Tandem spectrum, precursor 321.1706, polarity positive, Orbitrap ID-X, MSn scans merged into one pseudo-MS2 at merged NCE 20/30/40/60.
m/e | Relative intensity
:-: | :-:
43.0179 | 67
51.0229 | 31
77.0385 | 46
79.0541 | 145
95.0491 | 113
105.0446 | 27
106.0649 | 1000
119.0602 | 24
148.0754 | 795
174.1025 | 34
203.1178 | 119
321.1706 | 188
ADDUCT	[M+H]+
NEUTRAL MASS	320.1637
FORMULA	C19H20N4O
PRECURSOR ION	C19H21N4O+
DIAGNOSTIC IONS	77.0385 = phenyl
RDBE	12
GROUPS	amide, tertiary amine, benzene ring, imidazole
SMILES	CC(=O)Nc1ccc(CN2CC(n3cnc4ccccc43)C2)cc1
